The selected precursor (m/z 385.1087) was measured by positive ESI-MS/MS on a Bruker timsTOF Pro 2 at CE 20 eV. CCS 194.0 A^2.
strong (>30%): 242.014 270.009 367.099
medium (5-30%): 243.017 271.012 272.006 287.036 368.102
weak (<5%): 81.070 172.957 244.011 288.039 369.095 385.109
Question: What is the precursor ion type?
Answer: [M+H]+
Question: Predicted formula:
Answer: C18H22Cl2N2O3
Question: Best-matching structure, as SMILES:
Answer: O=C(NCCC1(O)CCC1)C1CCCN1C(=O)c1cc(Cl)cc(Cl)c1
Question: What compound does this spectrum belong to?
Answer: 1-(3,5-dichlorobenzoyl)-N-[2-(1-hydroxycyclobutyl)ethyl]pyrrolidine-2-carboxamide
